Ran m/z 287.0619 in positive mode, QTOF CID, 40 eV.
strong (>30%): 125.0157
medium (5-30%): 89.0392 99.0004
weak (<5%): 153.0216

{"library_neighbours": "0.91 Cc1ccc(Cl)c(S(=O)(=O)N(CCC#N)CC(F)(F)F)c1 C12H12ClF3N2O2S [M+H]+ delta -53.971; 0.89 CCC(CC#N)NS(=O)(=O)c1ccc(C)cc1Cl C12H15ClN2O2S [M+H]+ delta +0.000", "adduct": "[M+H]+", "formula": "C12H15ClN2O2S", "diagnostic_ions": "125.0157 = chlorobenzyl", "smiles": "CCC(CC#N)NS(=O)(=O)c1cc(C)ccc1Cl"}
